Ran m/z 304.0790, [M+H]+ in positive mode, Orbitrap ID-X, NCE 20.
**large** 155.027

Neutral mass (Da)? 303.0711. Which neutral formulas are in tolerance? C11H14F5NOS (+0.3 ppm), C11H17N3O3S2 (+1.9 ppm), C9H19FNO5PS (+3.8 ppm); 28 CHNOPSFCl formulas within 5 ppm. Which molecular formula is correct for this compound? C11H17N3O3S2. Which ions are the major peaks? 155.027 C6H7N2OS+. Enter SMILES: CC1CS(=O)(=O)CCN1C(=O)NCCc1nccs1.
